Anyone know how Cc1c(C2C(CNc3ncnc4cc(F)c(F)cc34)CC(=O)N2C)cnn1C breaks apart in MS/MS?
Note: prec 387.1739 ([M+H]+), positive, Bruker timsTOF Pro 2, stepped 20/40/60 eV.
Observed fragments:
|M/Z|norm. int.|annotation|
|-----|-----|-----|
|109.077|0.089|C6H9N2+|
|110.060|0.380|C6H8NO+|
|135.092|0.253|C8H11N2+|
|147.092|0.173|C9H11N2+|
|149.108|0.131|C9H13N2+|
|163.087|0.062|C9H11N2O+|
|167.042|0.163|C8H5F2N2+|
|175.087|0.203|C10H11N2O+|
|194.053|1.000|C9H6F2N3+|
|194.129|0.535|C10H16N3O+|
|206.129|0.700|C11H16N3O+|
|387.174|0.374|C19H21F2N6O+|
Ion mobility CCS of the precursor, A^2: 188.9
